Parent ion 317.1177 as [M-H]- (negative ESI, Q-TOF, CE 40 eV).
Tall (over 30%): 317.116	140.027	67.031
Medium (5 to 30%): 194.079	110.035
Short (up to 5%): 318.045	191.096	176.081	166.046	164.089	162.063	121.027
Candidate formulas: C16H19ClN4O (+0.7 ppm), C19H20F2S (-1.3 ppm), C15H19N4O2P (+1.3 ppm), C8H23ClN6O3S (+2.8 ppm), C13H19FN2O6 (+7.1 ppm); 60 CHNOPSFCl formulas within 10 ppm
Elemental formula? C16H19ClN4O
Product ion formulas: 140.027 C7H7ClN-; 110.035 C4H4N3O-; 67.031 C3H3N2-
Any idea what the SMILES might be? Cc1ccc(Cl)cc1N1CCC(CNC(=O)c2cc[nH]n2)C1
So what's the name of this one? N-{[1-(5-chloro-2-methylphenyl)pyrrolidin-3-yl]methyl}-1H-pyrazole-3-carboxamide
